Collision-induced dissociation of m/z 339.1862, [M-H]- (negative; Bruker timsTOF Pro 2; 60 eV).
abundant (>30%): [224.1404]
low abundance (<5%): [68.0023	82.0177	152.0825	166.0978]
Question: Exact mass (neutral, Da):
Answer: 340.1933
Question: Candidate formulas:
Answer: C16H28N4O2S (+0.5 ppm), C15H30ClFN2O3 (+1.7 ppm), C21H25FN2O (-4.7 ppm), C13H32N4O2S2 (-9.4 ppm); 32 CHNOPSFCl formulas within 10 ppm
Question: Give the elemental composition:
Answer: C16H28N4O2S
Question: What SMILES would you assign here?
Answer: CC1(C)CN(CC(=O)Nc2nnc(C(C)(C)C)s2)CC(C)(C)O1
